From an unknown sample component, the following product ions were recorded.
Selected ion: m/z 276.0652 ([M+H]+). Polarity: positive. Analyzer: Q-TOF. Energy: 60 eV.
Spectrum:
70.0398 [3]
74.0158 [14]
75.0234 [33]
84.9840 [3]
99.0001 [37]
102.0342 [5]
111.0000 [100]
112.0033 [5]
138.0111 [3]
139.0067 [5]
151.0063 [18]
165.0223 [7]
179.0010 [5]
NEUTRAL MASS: 275.0574
PRECURSOR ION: C12H11ClN5O+
FORMULA: C12H10ClN5O
SMILES: c1ccc(-c2noc(CCn3cncn3)n2)c(Cl)c1
NAME: 3-(2-chlorophenyl)-5-[2-(1H-1,2,4-triazol-1-yl)ethyl]-1,2,4-oxadiazole
